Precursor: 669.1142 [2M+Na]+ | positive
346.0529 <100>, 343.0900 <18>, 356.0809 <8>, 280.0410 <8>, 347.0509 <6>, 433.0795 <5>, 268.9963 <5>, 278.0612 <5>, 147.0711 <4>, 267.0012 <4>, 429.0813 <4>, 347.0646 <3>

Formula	C15H14FNO4S
Groups	carboxylic acid, sulfonamide, benzene ring, aryl fluoride
Smiles	O=C(O)C(Cc1ccccc1)NS(=O)(=O)c1ccccc1F
Name	2-(2-fluorobenzenesulfonamido)-3-phenylpropanoic acid
Instrument	Bruker timsTOF Pro 2
Collision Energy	20/40/60 eV combined
Ccs	237.0
